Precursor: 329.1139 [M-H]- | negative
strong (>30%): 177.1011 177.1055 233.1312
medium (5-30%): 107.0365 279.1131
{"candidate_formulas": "C15H20F2N2O2S (-0.5 ppm), C18H19FN2OS (+2.9 ppm), C12H21F3N2O3S (-4.0 ppm), C19H20FO2P (+8.1 ppm), C15H15FN6O2 (-8.7 ppm); 64 CHNOPSFCl formulas within 10 ppm", "formula": "C15H20F2N2O2S", "groups": "amide; aniline nitrogen; thioether; benzene ring; pyrrolidine", "smiles": "C(F)(F)Oc1ccccc1N1CCC(NC(=O)C(C)SC)C1", "instrument": "Bruker timsTOF Pro 2", "collision_energy": "40 eV", "ccs": "175.8"}
